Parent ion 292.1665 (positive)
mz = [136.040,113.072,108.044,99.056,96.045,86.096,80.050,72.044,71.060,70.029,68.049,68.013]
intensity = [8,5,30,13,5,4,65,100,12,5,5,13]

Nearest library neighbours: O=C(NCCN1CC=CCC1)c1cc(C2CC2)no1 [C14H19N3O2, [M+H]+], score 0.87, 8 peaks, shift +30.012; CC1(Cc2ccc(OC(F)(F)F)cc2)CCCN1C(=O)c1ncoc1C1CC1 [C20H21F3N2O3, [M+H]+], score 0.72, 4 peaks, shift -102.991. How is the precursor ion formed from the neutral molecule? [M+H]+. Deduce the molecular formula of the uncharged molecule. C15H21N3O3. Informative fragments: 86.096 = leucine/isoleucine immonium. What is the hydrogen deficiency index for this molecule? 7. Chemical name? 4-(3-cyclopropyl-1,2-oxazole-5-carbonyl)-3-(2-methylpropyl)piperazin-2-one. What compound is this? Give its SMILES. CC(C)CC1C(=O)NCCN1C(=O)c1cc(C2CC2)no1. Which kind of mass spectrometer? Bruker timsTOF Pro 2. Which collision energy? 60 eV. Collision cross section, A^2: 175.4.
